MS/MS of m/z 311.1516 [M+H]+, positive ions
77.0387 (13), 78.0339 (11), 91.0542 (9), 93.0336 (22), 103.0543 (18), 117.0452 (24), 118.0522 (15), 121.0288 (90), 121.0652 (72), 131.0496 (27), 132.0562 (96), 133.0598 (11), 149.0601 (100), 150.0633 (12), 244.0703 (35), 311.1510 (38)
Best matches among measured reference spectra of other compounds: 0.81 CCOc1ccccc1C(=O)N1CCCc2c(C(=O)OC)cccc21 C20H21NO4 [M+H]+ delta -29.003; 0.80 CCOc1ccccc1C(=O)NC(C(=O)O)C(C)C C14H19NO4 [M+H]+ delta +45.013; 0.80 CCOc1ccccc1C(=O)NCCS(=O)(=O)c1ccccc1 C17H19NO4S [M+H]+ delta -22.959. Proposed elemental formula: C17H18N4O2. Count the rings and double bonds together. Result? 11. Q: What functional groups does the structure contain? amide, benzene ring, pyridine. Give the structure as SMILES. CCOc1ccccc1C(=O)N(C)Cc1nnc2ccccn12. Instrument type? Bruker timsTOF Pro 2. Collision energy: stepped 20/40/60 eV. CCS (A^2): 171.2.
